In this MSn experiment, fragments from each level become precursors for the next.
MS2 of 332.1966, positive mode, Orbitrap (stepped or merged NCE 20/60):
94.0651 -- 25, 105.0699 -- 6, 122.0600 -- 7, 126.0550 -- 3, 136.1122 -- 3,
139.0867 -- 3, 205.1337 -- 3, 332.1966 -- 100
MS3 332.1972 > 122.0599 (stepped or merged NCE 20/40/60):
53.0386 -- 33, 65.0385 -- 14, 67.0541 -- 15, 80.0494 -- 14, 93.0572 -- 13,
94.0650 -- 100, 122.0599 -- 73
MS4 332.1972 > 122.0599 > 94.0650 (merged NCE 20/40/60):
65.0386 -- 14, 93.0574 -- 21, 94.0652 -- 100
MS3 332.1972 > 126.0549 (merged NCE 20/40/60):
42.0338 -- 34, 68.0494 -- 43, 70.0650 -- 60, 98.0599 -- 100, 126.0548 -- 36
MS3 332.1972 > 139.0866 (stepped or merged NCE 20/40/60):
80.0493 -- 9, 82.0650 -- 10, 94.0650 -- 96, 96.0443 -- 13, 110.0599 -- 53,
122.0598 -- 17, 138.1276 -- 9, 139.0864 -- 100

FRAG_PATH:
C18H26N3O3+ -(C11H18N2O2)-> C7H8NO+ -(CO)-> C6H8N+
C18H26N3O3+ -(C12H18N2O)-> C6H8NO2+
C18H26N3O3+ -(C11H15NO2)-> C7H11N2O+
Adduct	[M+H]+
Formula	C18H25N3O3
Smiles	CN1CC2(CC3CCC(C2)N3Cc2ccn(C)c(=O)c2)OCC1=O
